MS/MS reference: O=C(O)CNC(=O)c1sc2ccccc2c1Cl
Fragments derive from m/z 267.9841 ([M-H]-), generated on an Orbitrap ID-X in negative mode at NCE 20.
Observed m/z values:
strong (>30%): 100.004 166.972
medium (5-30%): 267.983 41.998
weak (<5%): 188.017
